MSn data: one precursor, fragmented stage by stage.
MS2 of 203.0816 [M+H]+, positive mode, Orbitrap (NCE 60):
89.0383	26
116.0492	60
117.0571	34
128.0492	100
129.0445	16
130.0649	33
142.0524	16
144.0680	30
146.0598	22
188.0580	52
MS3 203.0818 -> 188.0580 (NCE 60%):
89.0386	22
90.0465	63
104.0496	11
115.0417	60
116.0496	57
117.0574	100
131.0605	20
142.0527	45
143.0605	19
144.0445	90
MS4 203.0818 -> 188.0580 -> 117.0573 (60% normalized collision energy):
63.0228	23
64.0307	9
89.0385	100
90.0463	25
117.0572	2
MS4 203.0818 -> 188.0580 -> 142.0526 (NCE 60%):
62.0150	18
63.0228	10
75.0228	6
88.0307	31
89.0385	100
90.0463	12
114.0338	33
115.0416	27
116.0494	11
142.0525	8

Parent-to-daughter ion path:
C11H11N2O2+ -(CH3)-> C10H8N2O2+ -(CH2O2)-> C9H6N2+
Best-fit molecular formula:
C11H10N2O2
Which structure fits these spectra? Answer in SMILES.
CNc1cc(C(=O)O)c2ccccc2n1
Compound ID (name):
2-(methylamino)quinoline-4-carboxylic acid
